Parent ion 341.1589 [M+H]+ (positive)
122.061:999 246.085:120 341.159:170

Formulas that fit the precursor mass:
C18H23ClF2N2 (-0.5 ppm), C11H25N4O6P (+1.3 ppm), C16H19F3N4O (+1.6 ppm), C15H24ClF3N2O (-3.8 ppm), C10H22ClFN8O2 (-6.5 ppm); 50 CHNOPSFCl formulas within 10 ppm
Give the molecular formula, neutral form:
C16H19F3N4O
Proposed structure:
Cc1ccn(C)c1C(=O)N1CCCC(c2ncc(C(F)(F)F)[nH]2)C1
Name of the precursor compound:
1-(1,3-dimethyl-1H-pyrrole-2-carbonyl)-3-[5-(trifluoromethyl)-1H-imidazol-2-yl]piperidine
Instrument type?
Bruker timsTOF Pro 2
Which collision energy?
20 eV
CCS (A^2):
171.3
